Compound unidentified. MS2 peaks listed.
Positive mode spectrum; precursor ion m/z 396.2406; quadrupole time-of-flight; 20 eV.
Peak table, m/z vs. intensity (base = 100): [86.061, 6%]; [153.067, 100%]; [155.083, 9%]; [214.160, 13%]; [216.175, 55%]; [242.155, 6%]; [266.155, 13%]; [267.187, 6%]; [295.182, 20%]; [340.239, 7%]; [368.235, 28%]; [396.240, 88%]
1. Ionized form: [M+H]+
2. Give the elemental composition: C22H29N5O2
3. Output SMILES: CN(C)C(=O)Cn1cc(C(=O)N2CCCC3(CCCCc4ccccc43)C2)nn1
